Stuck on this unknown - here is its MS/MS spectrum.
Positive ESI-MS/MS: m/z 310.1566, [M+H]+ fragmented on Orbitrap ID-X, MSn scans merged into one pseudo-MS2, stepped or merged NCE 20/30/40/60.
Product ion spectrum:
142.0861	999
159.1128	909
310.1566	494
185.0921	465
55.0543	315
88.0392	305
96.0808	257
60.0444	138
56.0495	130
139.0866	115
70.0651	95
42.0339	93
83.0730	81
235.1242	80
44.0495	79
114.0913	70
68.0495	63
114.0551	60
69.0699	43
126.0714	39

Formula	C15H20FN3O3
Smiles	Cc1cc(F)cc(NC(=O)NC2CCN(CC(=O)O)CC2)c1
